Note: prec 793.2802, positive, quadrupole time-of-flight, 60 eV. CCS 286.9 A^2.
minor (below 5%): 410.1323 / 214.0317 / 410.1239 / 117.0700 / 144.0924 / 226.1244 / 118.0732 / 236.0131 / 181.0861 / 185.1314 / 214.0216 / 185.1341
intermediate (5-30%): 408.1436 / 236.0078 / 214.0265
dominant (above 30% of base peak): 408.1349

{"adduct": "[2M+Na]+", "neutral_mass": "385.1460", "formula": "C20H23N3O3S", "rdbe": "11", "smiles": "NS(=O)(=O)c1ccc(C(=O)N2CC3(CCCCC3)C2c2ccccc2)nc1"}
